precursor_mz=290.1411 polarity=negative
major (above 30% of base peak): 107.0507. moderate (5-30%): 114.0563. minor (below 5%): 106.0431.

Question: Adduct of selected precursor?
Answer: [M-H]-
Question: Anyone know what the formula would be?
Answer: C16H21NO4
Question: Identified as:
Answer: 1-[4-(2-methylphenoxy)butanoyl]pyrrolidine-3-carboxylic acid
Question: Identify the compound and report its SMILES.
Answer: Cc1ccccc1OCCCC(=O)N1CCC(C(=O)O)C1
Question: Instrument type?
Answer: Bruker timsTOF Pro 2
Question: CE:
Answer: 40 eV
Question: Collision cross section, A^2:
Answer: 174.9
